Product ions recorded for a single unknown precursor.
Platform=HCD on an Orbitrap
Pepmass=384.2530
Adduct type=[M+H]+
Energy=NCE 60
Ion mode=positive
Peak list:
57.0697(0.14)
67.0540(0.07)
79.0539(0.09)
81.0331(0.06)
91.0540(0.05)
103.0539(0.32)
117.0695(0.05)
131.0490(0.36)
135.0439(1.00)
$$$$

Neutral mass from [M+H]+: 384.2530 - 1.0073 = 383.2457 Da.
Against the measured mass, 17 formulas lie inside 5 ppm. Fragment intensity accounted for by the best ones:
C24H33NO3 -0.8 ppm, 100%
C19H34ClN5O +1.4 ppm, 83%
C18H34N5O2P +1.9 ppm, 100%
C17H33N7OS -2.6 ppm, 100%
C17H30FN7O2 +3.2 ppm, 100%
Tie-break: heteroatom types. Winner C24H33NO3 (-0.8 ppm, RDBE 9); runner-up C18H34N5O2P needs more element kinds.
Product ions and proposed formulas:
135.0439 C8H7O2+, loss of C16H27NO
131.0490 C9H7O+, loss of C15H27NO2
103.0539 C8H7+, loss of C16H27NO3
81.0331 C5H5O+, loss of C19H29NO2
79.0539 C6H7+, loss of C18H27NO3
67.0540 C5H7+, loss of C19H27NO3
57.0697 C4H9+, loss of C20H25NO3; butyl cation
What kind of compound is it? Benzodioxoles
We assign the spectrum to guineensine, formula C24H33NO3, SMILES CC(C)CNC(=O)C=CC=CCCCCCCC=Cc1ccc2c(c1)OCO2.
